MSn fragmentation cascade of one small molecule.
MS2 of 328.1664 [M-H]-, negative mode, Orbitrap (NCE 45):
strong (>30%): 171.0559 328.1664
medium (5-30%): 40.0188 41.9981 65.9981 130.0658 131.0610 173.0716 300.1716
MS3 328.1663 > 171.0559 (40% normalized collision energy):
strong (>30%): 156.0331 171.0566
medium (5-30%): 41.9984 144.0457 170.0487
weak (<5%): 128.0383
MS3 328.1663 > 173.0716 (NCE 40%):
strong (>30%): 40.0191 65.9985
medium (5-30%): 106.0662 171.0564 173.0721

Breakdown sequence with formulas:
C18H22N3O3- -(C8H15NO2)-> C10H7N2O-
C18H22N3O3- -(C8H13NO2)-> C10H9N2O-
- What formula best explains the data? C18H23N3O3
- Translate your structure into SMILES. CCC1(C)COCCN1C(=O)c1cc(=O)n(-c2ccc(C)cc2)[nH]1
